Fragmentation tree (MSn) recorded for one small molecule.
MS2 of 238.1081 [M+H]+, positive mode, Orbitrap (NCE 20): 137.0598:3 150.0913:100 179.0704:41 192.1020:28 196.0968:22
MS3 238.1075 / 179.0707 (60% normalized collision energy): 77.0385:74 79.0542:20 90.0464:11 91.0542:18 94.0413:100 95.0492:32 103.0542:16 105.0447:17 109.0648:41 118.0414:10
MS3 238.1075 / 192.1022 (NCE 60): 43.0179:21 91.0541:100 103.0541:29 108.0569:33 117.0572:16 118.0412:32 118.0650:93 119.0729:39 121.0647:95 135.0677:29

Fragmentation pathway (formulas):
C12H16NO4+, minus C2H5NO gives C10H11O3+
C12H16NO4+, minus CH2O2 gives C11H14NO2+
1. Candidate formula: C12H15NO4
2. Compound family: Amino acids, peptides, and analogues
3. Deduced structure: N(C(C)=O)C(Cc1ccc(OC)cc1)C(=O)O
4. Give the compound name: 2-acetamido-3-(4-methoxyphenyl)propanoic Acid
